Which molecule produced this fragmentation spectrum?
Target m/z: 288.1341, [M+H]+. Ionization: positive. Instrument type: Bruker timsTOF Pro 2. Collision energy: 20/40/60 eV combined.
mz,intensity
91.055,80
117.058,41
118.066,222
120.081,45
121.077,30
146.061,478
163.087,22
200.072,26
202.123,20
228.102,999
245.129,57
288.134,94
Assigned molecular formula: C15H17N3O3. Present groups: amide, imide, urea, benzene ring. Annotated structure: c1cc(NC(=O)C2CCC2)ccc1C1CC(=O)NC(=O)N1.
